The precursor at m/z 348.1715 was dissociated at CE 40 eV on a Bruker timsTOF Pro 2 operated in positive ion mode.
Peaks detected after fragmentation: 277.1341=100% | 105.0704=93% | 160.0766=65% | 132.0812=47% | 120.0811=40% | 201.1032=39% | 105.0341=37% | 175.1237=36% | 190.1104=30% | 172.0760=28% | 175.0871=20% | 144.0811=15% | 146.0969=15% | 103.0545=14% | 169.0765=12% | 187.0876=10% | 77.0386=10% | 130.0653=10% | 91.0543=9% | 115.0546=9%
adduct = [M+H]+
formula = C21H21N3O2
smiles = Cc1ccccc1C1C(=O)NCCN1Cc1cc(-c2ccccc2)on1
name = 3-(2-methylphenyl)-4-[(5-phenyl-1,2-oxazol-3-yl)methyl]piperazin-2-one
